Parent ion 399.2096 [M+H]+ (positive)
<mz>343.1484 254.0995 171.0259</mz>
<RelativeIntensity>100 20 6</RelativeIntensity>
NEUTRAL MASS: 398.2017
FORMULA: C20H28F2N2O4
PRECURSOR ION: C20H29F2N2O4+
FRAGMENTS: 343.1484 C16H21F2N2O4+; 254.0995 C13H14F2NO2+; 171.0259 C8H5F2O2+
SMILES: CN(CC(=O)OC(C)(C)C)C1CCN(C(=O)c2ccc(OC(F)F)cc2)CC1
INSTRUMENT: Bruker timsTOF Pro 2
COLLISION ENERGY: 20 eV
CCS: 203.4
